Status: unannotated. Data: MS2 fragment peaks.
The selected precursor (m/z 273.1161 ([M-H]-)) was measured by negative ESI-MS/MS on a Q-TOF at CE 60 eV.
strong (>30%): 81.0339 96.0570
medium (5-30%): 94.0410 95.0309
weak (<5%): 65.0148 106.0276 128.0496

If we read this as [M-H]-, the neutral should be 273.1161 + 1.0073 = 274.1234 Da.
Mass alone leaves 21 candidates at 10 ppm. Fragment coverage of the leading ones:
C14H15FN4O +1.4 ppm, 100%
C13H19FO5 +6.3 ppm, 99%
C7H12F2N10 +7.0 ppm, 100%
C14H15FN4O or C7H12F2N10? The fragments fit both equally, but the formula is C14H15FN4O (+1.4 ppm, RDBE 9).
Assign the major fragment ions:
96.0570 C4H6N3-, loss of C10H8FNO
95.0309 C6H4F-, loss of C8H10N4O
94.0410 C4H4N3-, loss of C10H10FNO
Parts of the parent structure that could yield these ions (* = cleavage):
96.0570 *Nc1ccnn1C
95.0309 *c1ccc(F)cc1
94.0410 *Nc1ccnn1C
Output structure Cn1nccc1NC(=O)NC1CC1c1ccc(F)cc1, formula C14H15FN4O.
